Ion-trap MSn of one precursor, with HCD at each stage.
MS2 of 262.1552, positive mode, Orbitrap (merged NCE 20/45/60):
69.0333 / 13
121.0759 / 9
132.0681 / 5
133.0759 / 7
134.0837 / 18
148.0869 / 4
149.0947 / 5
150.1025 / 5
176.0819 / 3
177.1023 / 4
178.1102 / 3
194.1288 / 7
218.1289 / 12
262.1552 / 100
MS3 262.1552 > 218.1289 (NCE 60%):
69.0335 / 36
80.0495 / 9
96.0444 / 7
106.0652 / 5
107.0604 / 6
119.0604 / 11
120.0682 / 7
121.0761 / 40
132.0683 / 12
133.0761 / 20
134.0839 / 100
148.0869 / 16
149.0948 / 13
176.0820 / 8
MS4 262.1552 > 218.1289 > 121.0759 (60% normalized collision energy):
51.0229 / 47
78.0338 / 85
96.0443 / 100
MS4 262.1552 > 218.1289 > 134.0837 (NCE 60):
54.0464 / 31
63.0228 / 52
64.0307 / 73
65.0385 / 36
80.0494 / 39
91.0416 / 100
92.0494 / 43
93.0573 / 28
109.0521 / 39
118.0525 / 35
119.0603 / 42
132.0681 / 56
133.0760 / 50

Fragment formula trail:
C14H20N3O2+ -(C2H4O)-> C12H16N3O+ -(C5H7NO)-> C7H9N2+
C14H20N3O2+ -(C2H4O)-> C12H16N3O+ -(C4H6NO)-> C8H10N2+
Q: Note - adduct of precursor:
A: [M+H]+
Q: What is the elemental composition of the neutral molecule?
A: C14H19N3O2
Q: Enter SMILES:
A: c1cc(CNC(=O)C2CC2)cc(N2CCOCC2)n1
